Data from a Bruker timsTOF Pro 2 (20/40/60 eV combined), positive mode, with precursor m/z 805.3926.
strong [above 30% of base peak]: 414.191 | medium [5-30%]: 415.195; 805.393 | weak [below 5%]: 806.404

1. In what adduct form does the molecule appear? [2M+Na]+
2. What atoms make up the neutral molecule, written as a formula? C22H25N5O2
3. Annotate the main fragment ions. 414.191 C22H25N5NaO2+
